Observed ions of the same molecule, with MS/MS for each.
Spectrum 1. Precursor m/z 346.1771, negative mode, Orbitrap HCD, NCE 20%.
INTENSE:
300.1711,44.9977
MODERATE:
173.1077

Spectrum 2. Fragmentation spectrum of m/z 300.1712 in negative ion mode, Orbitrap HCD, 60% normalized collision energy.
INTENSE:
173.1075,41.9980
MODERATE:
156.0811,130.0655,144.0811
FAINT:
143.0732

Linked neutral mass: 301.1789 from 346.1771 as [M+HCOO]-; 301.1785 from 300.1712 as [M-H]-
{"formula": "C17H23N3O2", "fragments": "from the [M+HCOO]- precursor, 300.1711 C17H22N3O2-; 173.1077 C11H13N2-", "smiles": "Cc1cccc2[nH]cc(CCNC(=O)NC3CCOCC3)c12"}
